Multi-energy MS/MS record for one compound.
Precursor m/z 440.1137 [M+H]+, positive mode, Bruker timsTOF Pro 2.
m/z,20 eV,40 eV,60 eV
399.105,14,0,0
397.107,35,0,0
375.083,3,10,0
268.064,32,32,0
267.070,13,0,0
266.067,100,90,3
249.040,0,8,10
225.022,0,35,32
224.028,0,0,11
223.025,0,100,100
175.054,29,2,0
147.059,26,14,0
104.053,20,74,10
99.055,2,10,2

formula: C16H21ClF3N5O2S
smiles: CSCCC(NC(N)=O)C(=O)N1CCN(c2ncc(C(F)(F)F)cc2Cl)CC1
